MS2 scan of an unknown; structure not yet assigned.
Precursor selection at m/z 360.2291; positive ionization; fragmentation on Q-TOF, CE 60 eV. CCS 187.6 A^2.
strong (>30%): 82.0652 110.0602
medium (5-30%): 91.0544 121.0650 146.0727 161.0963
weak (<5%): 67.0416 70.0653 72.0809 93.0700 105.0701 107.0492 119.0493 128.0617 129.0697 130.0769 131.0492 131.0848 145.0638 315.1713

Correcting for [M+H]+, the parent compound comes out at 360.2291 - 1.0073 = 359.2218 Da.
Formula: C20H29N3O3, +2.6 ppm, RDBE 8 (one of 27 candidates at 10 ppm).
Breaking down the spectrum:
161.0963 C11H13O+, loss of C9H17N3O2
131.0492 C9H7O+, loss of C11H23N3O2
121.0650 C8H9O+, loss of C12H21N3O2
110.0602 C6H8NO+, loss of C14H22N2O2
107.0492 C7H7O+, loss of C13H23N3O2
105.0701 C8H9+, loss of C12H21N3O3
91.0544 C7H7+, loss of C13H23N3O3; benzyl/tropylium
82.0652 C5H8N+, loss of C15H22N2O3
72.0809 C4H10N+, loss of C16H20N2O3
Substructures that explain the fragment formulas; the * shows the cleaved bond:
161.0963 *CCCC(*)c1ccccc1OC
131.0492 *CC(*)c1ccccc1OC
121.0650 *C(*)c1ccccc1OC
110.0602 *CCN1CC(*)CC1=O
Compound: 1-[2-(dimethylamino)ethyl]-4-[2-(2-methoxyphenyl)pyrrolidine-1-carbonyl]pyrrolidin-2-one. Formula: C20H29N3O3. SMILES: COc1ccccc1C1CCCN1C(=O)C1CC(=O)N(CCN(C)C)C1.
Stereo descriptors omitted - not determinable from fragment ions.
